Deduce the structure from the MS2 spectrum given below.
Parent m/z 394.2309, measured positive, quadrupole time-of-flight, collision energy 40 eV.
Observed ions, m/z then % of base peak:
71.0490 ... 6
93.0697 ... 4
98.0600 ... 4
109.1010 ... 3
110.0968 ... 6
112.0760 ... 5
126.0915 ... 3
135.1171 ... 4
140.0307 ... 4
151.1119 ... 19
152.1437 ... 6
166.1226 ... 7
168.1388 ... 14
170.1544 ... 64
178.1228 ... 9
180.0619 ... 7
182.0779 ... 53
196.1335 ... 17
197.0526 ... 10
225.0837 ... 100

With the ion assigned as [M+H]+, the free molecule has mass 394.2309 - 1.0073 = 393.2236.
Accurate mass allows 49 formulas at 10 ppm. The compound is C21H29F2N3O2 (+2.1 ppm, 8 rings plus double bonds).
The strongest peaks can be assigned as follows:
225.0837 C11H11F2N2O+, loss of C10H19NO
197.0526 C9H7F2N2O+, loss of C12H23NO
196.1335 C11H18NO2+, loss of C10H12F2N2
182.0779 C10H10F2N+, loss of C11H20N2O2
180.0619 C10H8F2N+, loss of C11H22N2O2
178.1228 C11H16NO+, loss of C10H14F2N2O
170.1544 C10H20NO+, loss of C11H10F2N2O
168.1388 C10H18NO+, loss of C11H12F2N2O
151.1119 C10H15O+, loss of C11H15F2N3O
Explained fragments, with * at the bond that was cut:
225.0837 *C(=O)NC1CCN(c2c(F)cccc2F)C1
196.1335 *C(=O)N1CCCC(C2CCCCO2)C1
182.0779 *C1CCN(c2c(F)cccc2F)C1
180.0619 *C1CCN(c2c(F)cccc2F)C1
Assigned: N-[1-(2,6-difluorophenyl)pyrrolidin-3-yl]-3-(oxan-2-yl)piperidine-1-carboxamide / C21H29F2N3O2 / O=C(NC1CCN(c2c(F)cccc2F)C1)N1CCCC(C2CCCCO2)C1
